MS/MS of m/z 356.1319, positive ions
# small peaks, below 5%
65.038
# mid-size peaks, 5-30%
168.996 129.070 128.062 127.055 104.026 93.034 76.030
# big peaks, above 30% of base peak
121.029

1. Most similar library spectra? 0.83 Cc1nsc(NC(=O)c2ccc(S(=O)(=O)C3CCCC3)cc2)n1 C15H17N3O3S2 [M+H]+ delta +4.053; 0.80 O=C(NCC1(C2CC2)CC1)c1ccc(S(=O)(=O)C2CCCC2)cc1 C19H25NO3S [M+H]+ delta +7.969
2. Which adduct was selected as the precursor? [M+H]+
3. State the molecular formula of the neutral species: C20H21NO3S
4. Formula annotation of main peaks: 129.070 C10H9+, 128.062 C10H8+, 104.026 C7H4O+
5. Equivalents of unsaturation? 11
6. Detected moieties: amide; sulfone; benzene ring
7. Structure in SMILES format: CC(C)S(=O)(=O)c1ccc(C(=O)NC2C3Cc4ccccc4C32)cc1
8. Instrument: Bruker timsTOF Pro 2
9. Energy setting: 60 eV
10. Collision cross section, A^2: 189.2
